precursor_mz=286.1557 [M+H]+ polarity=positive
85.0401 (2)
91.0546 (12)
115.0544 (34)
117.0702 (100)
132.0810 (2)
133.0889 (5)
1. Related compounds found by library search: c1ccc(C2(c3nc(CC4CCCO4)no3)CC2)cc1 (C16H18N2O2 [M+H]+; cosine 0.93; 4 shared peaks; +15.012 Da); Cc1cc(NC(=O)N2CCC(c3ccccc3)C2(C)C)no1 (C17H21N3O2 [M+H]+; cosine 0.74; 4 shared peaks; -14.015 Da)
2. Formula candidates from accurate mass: C9H19N9S (0.0 ppm), C7H21FN7O2P (+2.1 ppm), C16H19N3O2 (+2.4 ppm), C14H24NO3P (-3.4 ppm); 20 CHNOPSFCl formulas within 10 ppm
3. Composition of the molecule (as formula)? C16H19N3O2
4. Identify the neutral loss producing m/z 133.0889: C7H9N2O2
5. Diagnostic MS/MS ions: 91.0546 = benzyl/tropylium
6. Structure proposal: c1ccc2c(c1)CC(NC1COCC1Oc1cn[nH]c1)C2
7. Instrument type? Bruker timsTOF Pro 2
8. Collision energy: 40 eV
9. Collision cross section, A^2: 167.2
